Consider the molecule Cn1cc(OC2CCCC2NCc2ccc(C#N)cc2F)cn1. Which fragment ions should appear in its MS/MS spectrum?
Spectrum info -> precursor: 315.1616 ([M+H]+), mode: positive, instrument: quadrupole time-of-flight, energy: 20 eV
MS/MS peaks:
+++ above 30% of base peak	315.1617, 217.1138
++ 5-30%	165.1027, 134.0404
+ below 5%	151.0669
Ion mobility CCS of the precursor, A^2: 180.1
